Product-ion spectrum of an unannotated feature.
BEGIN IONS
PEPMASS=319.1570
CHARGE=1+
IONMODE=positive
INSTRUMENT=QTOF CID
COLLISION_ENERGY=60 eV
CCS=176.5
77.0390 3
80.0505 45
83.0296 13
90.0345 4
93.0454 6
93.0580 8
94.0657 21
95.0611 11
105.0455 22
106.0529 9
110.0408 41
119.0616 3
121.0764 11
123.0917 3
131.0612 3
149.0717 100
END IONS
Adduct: [M+H]+
Formula: C16H19FN4O2
Smiles: CC1Cc2c(nn(C)c2C(=O)NCc2ncccc2F)C(C)O1
